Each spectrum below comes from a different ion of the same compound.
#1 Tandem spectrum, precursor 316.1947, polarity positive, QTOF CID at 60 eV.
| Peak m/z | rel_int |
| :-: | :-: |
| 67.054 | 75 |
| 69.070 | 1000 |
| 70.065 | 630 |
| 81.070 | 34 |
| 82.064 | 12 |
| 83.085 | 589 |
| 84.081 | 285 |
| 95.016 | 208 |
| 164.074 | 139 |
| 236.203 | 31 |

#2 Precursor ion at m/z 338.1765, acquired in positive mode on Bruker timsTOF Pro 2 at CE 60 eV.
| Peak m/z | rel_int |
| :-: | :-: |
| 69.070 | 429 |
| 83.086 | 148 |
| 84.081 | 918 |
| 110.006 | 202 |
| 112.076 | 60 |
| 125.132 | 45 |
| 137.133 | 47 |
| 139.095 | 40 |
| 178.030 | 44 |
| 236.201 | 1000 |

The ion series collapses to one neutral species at 315.1874 from 316.1947 as [M+H]+, 315.1873 from 338.1765 as [M+Na]+.
1. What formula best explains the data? C16H29NO3S
2. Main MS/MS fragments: from the [M+H]+ precursor, 95.016 C2H7O2S+; 84.081 C5H10N+; 83.085 C6H11+; 70.065 C4H8N+; 69.070 C5H9+
3. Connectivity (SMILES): CC1CC(C(=O)N2CCCC2CS(C)(=O)=O)CC(C)(C)C1
4. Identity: (2R)-2-(methanesulfonylmethyl)-1-(3,3,5-trimethylcyclohexanecarbonyl)pyrrolidine
